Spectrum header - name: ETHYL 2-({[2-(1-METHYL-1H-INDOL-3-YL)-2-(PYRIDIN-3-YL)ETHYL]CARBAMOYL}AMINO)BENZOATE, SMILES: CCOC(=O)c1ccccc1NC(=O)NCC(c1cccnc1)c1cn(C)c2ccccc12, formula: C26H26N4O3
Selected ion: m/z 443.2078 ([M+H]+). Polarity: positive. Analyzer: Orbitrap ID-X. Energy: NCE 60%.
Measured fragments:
ion at 92.049, 7 C6H6N+; ion at 120.044, 81 C7H6NO+; ion at 131.073, 5 C9H9N+; ion at 132.080, 7 C9H10N+; ion at 146.023, 18 C8H4NO2+; ion at 147.055, 9 C8H7N2O+; ion at 207.092, 8 C14H11N2+; ion at 218.096, 11 C16H12N+;
ion at 220.100, 4 C15H12N2+; ion at 222.115, 100 C15H14N2+; ion at 235.123, 17 C16H15N2+; ion at 278.129, 9 C17H16N3O+
